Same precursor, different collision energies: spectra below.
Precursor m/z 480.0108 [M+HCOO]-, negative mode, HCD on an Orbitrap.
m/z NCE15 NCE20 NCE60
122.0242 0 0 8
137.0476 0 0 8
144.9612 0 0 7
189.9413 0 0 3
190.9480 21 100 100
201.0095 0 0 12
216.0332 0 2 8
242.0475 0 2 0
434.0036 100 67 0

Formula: C17H19Cl2NO4S2
Smiles: c1(Cl)ccc(CSCCNS(=O)(=O)c2ccc(OC)c(OC)c2)c(Cl)c1
